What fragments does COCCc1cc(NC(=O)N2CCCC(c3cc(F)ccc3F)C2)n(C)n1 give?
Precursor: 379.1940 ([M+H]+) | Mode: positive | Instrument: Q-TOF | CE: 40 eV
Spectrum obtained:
127.036 <4.6> 150.067 <100.0> 182.093 <16.8> 198.109 <4.5>
CCS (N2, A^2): 192.6
